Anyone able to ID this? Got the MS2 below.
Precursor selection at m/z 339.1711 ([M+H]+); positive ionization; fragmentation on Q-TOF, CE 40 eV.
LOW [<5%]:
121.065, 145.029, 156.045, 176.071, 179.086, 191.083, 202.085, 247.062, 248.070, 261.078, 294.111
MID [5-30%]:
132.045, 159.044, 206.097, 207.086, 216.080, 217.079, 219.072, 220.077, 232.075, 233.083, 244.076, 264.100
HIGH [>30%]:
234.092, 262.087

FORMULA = C20H22N2O3
SMILES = c1ccc(NC(=O)c2oc3ccccc3c2CN(C)C)cc1COC
